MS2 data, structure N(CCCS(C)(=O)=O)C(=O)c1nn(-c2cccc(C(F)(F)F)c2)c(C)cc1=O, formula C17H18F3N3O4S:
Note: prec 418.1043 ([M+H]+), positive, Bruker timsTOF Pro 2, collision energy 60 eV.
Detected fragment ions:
# +++ (over 30%)
205.058 253.059
# ++ (5 to 30%)
121.032 155.061 156.069 184.038 198.053 280.070
CCS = 185.3
